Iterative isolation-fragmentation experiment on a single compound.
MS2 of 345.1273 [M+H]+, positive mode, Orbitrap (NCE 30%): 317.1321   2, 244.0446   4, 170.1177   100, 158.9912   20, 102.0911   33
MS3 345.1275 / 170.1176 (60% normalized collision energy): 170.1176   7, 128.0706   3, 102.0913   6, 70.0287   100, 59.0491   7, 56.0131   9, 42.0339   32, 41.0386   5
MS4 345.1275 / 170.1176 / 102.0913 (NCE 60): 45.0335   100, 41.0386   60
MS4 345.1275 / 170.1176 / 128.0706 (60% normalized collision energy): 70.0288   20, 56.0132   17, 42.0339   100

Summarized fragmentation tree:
C15H22FN2O4S+, minus C6H6FNO2S gives C9H16NO2+, minus C4H4O gives C5H12NO+
C15H22FN2O4S+, minus C6H6FNO2S gives C9H16NO2+, minus C3H6 gives C6H10NO2+
- Give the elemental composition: C15H21FN2O4S
- SMILES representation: C(=O)(CCCNS(=O)(=O)c1ccc(F)cc1)N1CCOC(C)C1
